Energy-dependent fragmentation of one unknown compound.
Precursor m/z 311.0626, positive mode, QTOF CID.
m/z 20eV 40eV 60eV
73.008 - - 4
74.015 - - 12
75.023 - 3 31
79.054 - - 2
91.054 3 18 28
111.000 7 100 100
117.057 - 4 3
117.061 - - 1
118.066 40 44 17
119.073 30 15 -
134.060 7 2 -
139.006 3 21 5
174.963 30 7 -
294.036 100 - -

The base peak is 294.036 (C14H13ClNO2S+) when the collision energy is low and 111.000 (C6H4Cl+) when it is high.
1. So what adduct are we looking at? [M+H]+
2. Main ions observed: 294.036 C14H13ClNO2S+; 174.963 C6H4ClO2S+; 119.073 C8H9N+; 118.066 C8H8N+; 111.000 C6H4Cl+; 91.054 C7H7+; 75.023 C6H3+; 74.015 C6H2+
3. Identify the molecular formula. C14H15ClN2O2S
4. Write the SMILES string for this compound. NC(CNS(=O)(=O)c1ccccc1Cl)c1ccccc1
